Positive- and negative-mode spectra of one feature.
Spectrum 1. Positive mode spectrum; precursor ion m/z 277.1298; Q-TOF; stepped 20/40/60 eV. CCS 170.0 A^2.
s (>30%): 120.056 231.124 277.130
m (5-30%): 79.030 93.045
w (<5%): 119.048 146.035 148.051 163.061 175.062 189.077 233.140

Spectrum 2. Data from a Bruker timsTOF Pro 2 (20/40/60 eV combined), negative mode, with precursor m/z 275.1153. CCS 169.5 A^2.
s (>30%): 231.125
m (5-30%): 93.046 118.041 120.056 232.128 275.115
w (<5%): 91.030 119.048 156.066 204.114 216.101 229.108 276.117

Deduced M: 276.1225 from 277.1298 as [M+H]+; 276.1226 from 275.1153 as [M-H]-.
formula	C13H16N4O3
fragments	from the [M-H]- precursor, 231.125 C12H15N4O-, 120.056 C6H6N3-, 118.041 C6H4N3-
smiles	CC(C)CC(NC(=O)c1cnc2cccnn12)C(=O)O
